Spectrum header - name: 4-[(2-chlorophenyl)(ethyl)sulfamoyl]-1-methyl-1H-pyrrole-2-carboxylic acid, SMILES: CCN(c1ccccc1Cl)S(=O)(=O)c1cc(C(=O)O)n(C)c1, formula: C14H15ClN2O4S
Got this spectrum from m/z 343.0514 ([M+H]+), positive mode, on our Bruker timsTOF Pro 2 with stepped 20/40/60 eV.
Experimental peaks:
188.0021/104;155.0508/633;154.0427/58;140.0273/999;77.0400/24
CCS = 165.7
